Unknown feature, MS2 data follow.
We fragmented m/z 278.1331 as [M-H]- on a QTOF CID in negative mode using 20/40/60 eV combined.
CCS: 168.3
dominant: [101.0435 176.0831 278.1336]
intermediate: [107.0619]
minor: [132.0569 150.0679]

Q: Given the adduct [M-H]-, what is the neutral mass? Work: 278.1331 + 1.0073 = 279.1404 Da.
Taking C14H21N3OS from the 16 candidates at 10 ppm (-0.6 ppm error, RDBE 6).
MS2 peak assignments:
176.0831 C9H10N3O-, loss of C5H10S
150.0679 C7H8N3O-, loss of C7H12S
132.0569 C7H6N3-, loss of C7H14OS
107.0619 C6H7N2-, loss of C8H13NOS
101.0435 C5H9S-, loss of C9H11N3O
Correct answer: O=C(NCCSC1CCCC1)c1cc(C2CC2)[nH]n1 with formula C14H21N3OS
